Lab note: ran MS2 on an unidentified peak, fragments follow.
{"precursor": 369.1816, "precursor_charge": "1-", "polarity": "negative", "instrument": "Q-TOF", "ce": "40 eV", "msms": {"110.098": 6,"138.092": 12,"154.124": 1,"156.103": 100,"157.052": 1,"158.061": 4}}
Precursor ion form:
[M-H]-
Deduce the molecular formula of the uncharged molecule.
C21H26N2O4
What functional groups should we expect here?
carboxylic acid, amide, benzene ring, piperidine
Any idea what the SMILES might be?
O=C(O)CCC1CCCCN1C(=O)CCCc1ncc(-c2ccccc2)o1
